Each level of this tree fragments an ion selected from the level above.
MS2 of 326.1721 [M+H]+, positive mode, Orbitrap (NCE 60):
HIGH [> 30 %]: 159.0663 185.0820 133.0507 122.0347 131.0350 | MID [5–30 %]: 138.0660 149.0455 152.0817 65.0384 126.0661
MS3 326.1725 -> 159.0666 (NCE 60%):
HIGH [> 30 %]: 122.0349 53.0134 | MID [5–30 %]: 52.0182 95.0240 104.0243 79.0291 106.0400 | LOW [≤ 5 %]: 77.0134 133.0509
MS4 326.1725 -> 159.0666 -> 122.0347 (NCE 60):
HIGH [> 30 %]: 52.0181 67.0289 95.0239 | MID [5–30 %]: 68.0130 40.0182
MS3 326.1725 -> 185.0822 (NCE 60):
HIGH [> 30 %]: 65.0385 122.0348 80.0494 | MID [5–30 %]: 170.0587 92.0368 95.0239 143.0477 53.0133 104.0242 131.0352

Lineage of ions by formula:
C16H20N7O+ -(C8H13N3O)-> C8H7N4+
C16H20N7O+ -(C6H11N3O)-> C10H9N4+
1. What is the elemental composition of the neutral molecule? C16H19N7O
2. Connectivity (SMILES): C1CC1n1c(C2CCN(c3nccc(C#N)n3)CC2)nn(C)c1=O
